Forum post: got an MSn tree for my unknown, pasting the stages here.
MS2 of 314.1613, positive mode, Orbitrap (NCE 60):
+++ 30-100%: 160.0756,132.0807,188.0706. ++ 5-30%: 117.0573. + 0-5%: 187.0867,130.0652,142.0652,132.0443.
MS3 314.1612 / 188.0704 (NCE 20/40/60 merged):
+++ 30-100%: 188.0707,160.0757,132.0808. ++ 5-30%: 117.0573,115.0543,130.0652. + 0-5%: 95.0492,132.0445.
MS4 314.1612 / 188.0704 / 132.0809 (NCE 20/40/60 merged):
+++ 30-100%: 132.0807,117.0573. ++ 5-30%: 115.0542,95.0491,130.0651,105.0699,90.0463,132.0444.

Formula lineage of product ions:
C16H20N5O2+, minus C5H10N4 gives C11H10NO2+, minus C2O2 gives C9H10N+
Precursor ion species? [M+H]+
Candidate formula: C16H19N5O2
Inferred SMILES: CC(NC(=O)c1ccccc1N1CCCC1=O)c1nncn1C
